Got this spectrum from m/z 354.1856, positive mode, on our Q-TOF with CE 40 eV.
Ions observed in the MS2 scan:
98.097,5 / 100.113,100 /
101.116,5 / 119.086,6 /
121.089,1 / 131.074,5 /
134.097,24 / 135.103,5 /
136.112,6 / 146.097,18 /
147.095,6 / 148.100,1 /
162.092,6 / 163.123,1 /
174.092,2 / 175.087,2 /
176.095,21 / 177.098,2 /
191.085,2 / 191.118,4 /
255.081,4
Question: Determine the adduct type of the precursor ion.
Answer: [M+H]+
Question: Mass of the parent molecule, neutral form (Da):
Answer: 353.1773
Question: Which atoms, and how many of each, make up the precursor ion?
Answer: C17H28N3O3S+
Question: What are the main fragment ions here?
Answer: 176.095 C10H12N2O+; 134.097 C9H12N+; 100.113 C6H14N+
Question: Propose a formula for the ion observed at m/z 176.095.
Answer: C10H12N2O+
Question: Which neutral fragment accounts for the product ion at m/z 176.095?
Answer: C7H16NO2S
Question: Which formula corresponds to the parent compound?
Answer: C17H27N3O3S
Question: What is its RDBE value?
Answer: 6
Question: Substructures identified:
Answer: amide; sulfonamide; benzene ring; piperidine
Question: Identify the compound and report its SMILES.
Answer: Cc1cc(C)c(NC(=O)CNS(=O)(=O)N2CCC(C)CC2)c(C)c1
